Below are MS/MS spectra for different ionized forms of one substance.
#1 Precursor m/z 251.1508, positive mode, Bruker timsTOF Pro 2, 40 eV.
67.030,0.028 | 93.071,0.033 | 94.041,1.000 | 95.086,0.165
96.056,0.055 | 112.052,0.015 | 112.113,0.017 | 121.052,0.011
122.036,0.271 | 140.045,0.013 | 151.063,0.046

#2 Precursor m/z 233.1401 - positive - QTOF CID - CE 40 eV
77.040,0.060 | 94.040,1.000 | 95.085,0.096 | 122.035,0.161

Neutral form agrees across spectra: 250.1435 from 251.1508 as [M+H]+, 250.1434 from 233.1401 as [M+H-H2O]+.
So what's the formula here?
C12H18N4O2
Major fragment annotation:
from the [M+H-H2O]+ precursor, 122.035 C5H4N3O+; 95.085 C7H11+; 94.040 C4H4N3+
Identify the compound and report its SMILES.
Nc1nccnc1C(=O)NCC1CCCCC1O
Library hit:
3-amino-N-{[(1S,2R)-2-hydroxycyclohexyl]methyl}pyrazine-2-carboxamide
